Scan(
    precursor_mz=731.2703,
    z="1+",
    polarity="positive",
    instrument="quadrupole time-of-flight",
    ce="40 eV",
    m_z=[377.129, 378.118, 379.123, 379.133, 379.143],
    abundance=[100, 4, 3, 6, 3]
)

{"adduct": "[2M+Na]+", "formula": "C20H22N2O2S", "fragments": "377.129 C20H22N2NaO2S+"}
